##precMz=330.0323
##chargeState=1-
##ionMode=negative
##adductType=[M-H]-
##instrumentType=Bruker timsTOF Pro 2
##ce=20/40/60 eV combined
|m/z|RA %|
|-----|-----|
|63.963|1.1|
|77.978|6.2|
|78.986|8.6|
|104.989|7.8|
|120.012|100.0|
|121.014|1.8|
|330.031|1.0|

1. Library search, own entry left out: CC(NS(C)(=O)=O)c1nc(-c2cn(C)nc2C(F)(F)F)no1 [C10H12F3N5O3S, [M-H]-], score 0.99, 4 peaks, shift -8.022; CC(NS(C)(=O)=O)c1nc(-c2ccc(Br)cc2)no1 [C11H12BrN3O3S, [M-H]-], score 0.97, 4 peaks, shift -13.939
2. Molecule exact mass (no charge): 331.0394
3. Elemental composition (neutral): C12H14ClN3O4S
4. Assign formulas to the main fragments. 120.012 C3H6NO2S-; 104.989 C2H3NO2S-; 78.986 CH3O2S-
5. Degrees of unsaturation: 7
6. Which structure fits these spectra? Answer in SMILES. COc1c(Cl)cccc1-c1noc(C(C)NS(C)(=O)=O)n1
